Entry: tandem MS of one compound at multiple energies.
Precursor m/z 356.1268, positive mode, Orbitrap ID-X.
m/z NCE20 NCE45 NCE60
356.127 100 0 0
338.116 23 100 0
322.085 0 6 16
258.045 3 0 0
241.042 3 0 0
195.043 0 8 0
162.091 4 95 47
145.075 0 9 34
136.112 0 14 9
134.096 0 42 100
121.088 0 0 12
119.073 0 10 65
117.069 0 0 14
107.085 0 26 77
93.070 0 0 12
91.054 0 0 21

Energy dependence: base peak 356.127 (C18H19ClN5O+) at low CE -> 134.096 (C9H12N+) at high CE.
In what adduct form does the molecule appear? [M+H]+. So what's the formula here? C18H18ClN5O. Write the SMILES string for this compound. Cc1nc(C(C)C)ccc1C(=O)Nc1ccn(-c2ncccc2Cl)n1.
